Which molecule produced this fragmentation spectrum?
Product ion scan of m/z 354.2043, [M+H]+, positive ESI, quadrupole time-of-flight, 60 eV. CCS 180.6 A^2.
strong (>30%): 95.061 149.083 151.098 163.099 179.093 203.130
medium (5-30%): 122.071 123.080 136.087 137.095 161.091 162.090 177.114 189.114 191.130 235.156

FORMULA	C18H23N7O
SMILES	COC1CC(CNc2cccnc2C#N)N(c2cc(N(C)C)ncn2)C1
